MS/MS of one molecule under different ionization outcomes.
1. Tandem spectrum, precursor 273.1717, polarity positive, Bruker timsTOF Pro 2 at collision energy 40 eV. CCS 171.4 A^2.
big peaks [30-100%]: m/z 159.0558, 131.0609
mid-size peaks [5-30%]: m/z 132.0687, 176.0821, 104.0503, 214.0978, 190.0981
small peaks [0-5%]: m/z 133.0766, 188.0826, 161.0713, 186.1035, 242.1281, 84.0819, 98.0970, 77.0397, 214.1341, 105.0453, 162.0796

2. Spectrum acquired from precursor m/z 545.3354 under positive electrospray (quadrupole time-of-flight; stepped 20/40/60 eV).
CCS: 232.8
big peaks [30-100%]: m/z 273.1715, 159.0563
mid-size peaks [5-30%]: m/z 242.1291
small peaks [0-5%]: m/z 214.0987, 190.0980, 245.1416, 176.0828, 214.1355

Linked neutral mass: 272.1644 from 273.1717 as [M+H]+; 272.1641 from 545.3354 as [2M+H]+
1. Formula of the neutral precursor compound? C15H20N4O
2. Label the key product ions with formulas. from the [M+H]+ precursor, 176.0821 C9H10N3O+, 159.0558 C9H7N2O+, 132.0687 C8H8N2+, 131.0609 C8H7N2+, 104.0503 C7H6N+
3. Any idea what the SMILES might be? Cc1cn2ccc(C(=O)N(C)C3(CN)CCC3)cc2n1
